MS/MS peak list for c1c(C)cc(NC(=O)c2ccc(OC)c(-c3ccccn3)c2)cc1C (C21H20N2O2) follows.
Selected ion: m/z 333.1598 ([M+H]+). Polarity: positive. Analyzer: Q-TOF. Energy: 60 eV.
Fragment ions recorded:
115.052	4
128.059	2
141.058	18
142.066	14
143.038	2
154.066	7
156.082	4
166.066	2
168.045	12
169.053	100
171.067	2
184.077	9
198.056	8
212.071	4
